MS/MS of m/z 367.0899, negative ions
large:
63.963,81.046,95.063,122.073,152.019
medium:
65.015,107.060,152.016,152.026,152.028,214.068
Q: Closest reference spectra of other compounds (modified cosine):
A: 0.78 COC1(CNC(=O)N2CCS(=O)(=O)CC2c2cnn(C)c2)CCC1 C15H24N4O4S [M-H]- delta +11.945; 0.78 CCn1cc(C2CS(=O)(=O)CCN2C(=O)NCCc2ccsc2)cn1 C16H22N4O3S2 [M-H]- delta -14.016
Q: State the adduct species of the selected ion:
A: [M-H]-
Q: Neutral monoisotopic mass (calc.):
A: 368.0977
Q: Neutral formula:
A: C15H20N4O3S2
Q: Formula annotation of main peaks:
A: 152.028 C6H6N3S-; 152.016 C7H6NOS-; 122.073 C6H8N3-; 107.060 C6H7N2-; 95.063 C5H7N2-; 81.046 C4H5N2-; 65.015 C3HN2-; 63.963 O2S-
Q: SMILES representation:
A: Cn1cc(C2CS(=O)(=O)CCN2C(=O)NCCc2ccsc2)cn1
Q: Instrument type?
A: Bruker timsTOF Pro 2
Q: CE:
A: 40 eV
Q: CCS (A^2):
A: 182.8
